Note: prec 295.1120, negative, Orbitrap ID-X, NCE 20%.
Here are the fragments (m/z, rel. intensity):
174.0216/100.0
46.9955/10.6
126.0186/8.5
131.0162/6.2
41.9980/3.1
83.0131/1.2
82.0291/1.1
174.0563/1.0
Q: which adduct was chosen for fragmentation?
[M-H]-
Molecular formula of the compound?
C14H20N2O3S
SMILES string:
CCN(C(=O)NC(CCSC)C(=O)O)c1ccccc1
